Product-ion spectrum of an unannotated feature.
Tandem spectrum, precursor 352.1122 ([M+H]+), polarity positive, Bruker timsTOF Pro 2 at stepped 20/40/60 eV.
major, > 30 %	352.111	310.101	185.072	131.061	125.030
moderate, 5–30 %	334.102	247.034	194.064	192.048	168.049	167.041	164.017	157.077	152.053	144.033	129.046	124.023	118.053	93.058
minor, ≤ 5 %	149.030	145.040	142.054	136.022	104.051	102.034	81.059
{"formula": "C19H17N3O2S", "smiles": "CC(=O)Nc1ccc(SC2CCN(c3ccc(C#N)cc3)C2=O)cc1"}
